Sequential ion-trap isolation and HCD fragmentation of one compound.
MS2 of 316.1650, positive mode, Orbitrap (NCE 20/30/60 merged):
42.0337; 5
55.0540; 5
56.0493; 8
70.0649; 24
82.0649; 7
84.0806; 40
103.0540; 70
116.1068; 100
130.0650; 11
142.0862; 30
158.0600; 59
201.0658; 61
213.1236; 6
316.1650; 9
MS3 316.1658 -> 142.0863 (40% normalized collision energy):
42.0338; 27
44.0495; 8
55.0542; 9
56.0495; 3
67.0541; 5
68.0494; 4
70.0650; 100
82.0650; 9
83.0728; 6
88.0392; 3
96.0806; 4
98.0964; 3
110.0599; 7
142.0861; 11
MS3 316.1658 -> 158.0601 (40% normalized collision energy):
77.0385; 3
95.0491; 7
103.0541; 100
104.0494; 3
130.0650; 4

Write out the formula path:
C17H22N3O3+ -(C10H10N2O)-> C7H12NO2+
C17H22N3O3+ -(C7H14N2O2)-> C10H8NO+
Which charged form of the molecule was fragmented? [M+H]+
Molecular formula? C17H21N3O3
Any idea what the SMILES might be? C1(OC)CCCN(C(=O)NCc2coc(-c3ccccc3)n2)C1
